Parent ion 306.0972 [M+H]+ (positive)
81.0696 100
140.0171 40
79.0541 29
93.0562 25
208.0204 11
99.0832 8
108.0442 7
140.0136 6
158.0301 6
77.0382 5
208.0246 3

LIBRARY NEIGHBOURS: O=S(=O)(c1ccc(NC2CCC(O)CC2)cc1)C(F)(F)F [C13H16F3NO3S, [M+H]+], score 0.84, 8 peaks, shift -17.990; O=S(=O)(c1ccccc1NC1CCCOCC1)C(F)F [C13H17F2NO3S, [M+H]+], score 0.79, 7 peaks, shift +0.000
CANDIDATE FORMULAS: C13H17F2NO3S (+0.7 ppm), C7H17ClFN5O5 (-1.0 ppm), C10H16ClF4N3O (-6.2 ppm), C13H14F3NO4 (+8.0 ppm), C13H12FN5O3 (-8.2 ppm); 46 CHNOPSFCl formulas within 10 ppm
FORMULA: C13H17F2NO3S
FRAGMENTS: 81.0696 C6H9+; 79.0541 C6H7+; 77.0382 C6H5+
RDBE: 5
SMILES: O=S(=O)(c1ccc(NC2CCC(O)CC2)cc1)C(F)F
INSTRUMENT: Bruker timsTOF Pro 2
COLLISION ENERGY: 40 eV
CCS: 173.3
